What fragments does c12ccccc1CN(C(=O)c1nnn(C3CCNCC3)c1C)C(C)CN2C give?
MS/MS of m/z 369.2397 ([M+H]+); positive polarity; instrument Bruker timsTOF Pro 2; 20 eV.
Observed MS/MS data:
abundant [>30%]: m/z 160.112 [C11H14N+] 369.240 [C20H29N6O+]
less abundant [5-30%]: m/z 84.081 [C5H10N+] 210.135 [C9H16N5O+] 250.166 [C12H20N5O+] 286.167 [C15H20N5O+]
low abundance [<5%]: m/z 167.094 [C7H11N4O+] 341.233
Collision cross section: 194.0
